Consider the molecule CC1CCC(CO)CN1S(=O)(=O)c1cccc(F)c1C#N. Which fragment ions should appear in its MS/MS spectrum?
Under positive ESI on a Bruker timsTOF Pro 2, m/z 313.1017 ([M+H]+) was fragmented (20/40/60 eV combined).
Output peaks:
major [> 30 %]:
95.086 114.092 120.025 201.013 295.091 313.102
moderate [5–30 %]:
67.054 96.084 100.018 138.036 148.031 183.987 213.013 241.045 253.046
minor [≤ 5 %]:
203.010
